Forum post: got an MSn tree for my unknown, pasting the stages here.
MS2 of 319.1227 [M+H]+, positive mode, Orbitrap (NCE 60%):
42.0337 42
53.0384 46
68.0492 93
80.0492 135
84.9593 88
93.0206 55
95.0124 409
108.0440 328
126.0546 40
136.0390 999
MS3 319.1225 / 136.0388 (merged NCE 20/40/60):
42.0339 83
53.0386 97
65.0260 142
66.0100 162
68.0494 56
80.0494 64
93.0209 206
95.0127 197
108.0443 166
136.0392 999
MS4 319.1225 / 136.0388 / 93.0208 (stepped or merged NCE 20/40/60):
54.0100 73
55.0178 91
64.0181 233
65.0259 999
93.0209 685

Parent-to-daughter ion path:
C15H19N4O2S+, minus C8H13N3S gives C7H6NO2+, minus C2H3O gives C5H3NO+
Question: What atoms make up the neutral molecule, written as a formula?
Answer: C15H18N4O2S
Question: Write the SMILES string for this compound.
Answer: COc1ccc(C(=O)N2CCN(c3nc(C)cs3)CC2)cn1
